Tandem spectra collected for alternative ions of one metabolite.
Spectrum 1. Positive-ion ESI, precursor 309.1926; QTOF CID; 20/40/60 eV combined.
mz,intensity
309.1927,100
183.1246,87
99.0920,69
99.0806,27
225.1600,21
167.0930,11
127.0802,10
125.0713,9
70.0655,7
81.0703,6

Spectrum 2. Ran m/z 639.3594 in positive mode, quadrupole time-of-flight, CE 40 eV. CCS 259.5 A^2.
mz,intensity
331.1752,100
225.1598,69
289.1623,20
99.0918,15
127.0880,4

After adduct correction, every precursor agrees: 308.1853 from 309.1926 as [M+H]+, 308.1851 from 639.3594 as [2M+Na]+.
MolecularFormula: C15H24N4O3. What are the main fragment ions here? from the [2M+Na]+ precursor, 331.1752 C15H24N4NaO3+; 225.1598 C12H21N2O2+; 127.0880 C6H11N2O+; 99.0918 C5H11N2+. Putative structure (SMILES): Cc1nc(CN2CCN(C(=O)C3CCCOC3C)CC2)no1. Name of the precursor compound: 1-[(5-methyl-1,2,4-oxadiazol-3-yl)methyl]-4-(2-methyloxane-3-carbonyl)piperazine.
